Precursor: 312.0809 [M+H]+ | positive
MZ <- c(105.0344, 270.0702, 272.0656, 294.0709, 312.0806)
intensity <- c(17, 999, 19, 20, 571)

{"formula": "C16H13N3O2S", "fragments": "270.0702 C14H12N3OS+", "neutral_losses": "C2H2O (ketene) to 270.0702", "smiles": "CC(=O)Nc1nc2ccc(NC(=O)c3ccccc3)cc2s1", "name": "N-(2-acetamido-1,3-benzothiazol-6-yl)benzamide", "instrument": "Bruker timsTOF Pro 2", "collision_energy": "20 eV", "ccs": "177.0"}
